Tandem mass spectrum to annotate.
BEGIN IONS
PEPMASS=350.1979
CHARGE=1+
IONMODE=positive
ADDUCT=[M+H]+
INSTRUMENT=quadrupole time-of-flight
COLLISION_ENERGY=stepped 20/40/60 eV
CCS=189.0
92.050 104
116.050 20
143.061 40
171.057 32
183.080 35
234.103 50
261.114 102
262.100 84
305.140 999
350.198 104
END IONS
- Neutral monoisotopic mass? 349.1903
- Any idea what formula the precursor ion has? C20H24N5O+
- Annotated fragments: 305.140 C18H17N4O+; 262.100 C16H12N3O+; 261.114 C16H13N4+; 171.057 C10H7N2O+; 143.061 C9H7N2+; 92.050 C6H6N+
- Which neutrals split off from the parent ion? C2H7N (dimethylamine or ethylamine) to 305.140
- Formula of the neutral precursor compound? C20H23N5O
- Structural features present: amide, tertiary amine, benzene ring, pyridine, pyrazole
- Assigned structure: CN(C)CCN(Cc1ccncc1)C(=O)c1cccc(-n2cccn2)c1
- What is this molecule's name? N-[2-(dimethylamino)ethyl]-3-(1H-pyrazol-1-yl)-N-[(pyridin-4-yl)methyl]benzamide
